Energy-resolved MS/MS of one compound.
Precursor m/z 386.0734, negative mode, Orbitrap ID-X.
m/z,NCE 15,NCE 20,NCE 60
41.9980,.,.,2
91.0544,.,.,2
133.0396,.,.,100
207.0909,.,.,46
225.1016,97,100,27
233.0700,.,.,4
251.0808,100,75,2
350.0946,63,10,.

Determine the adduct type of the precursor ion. [M+Cl]-
Formula: C19H17N3O2S
Proposed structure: Cc1ccccc1C(=O)Nc1ccccc1NC(=O)Nc1cccs1
